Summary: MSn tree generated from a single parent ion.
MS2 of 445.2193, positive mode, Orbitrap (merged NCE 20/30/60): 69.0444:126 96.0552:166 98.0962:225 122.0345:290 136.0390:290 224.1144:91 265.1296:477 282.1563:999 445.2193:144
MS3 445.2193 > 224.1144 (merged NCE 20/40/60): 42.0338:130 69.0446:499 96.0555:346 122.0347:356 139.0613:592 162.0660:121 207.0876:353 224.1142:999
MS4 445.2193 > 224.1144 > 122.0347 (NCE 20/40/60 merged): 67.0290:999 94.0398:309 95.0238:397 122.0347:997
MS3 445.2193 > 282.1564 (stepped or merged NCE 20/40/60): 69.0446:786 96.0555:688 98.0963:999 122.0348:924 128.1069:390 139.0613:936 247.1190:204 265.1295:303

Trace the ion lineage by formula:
C21H29N6O5+ -(C12H15NO3)-> C9H14N5O2+ -(C4H10N2O)-> C5H4N3O+
C21H29N6O5+ -(C9H9NO2)-> C12H20N5O3+
1. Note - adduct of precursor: [M+H]+
2. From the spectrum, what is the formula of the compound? C21H28N6O5
3. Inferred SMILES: CCC(NC(=O)Nc1cnn(CC(=O)N2CC(C)OC(C)C2)c1)c1cccc([N+](=O)[O-])c1
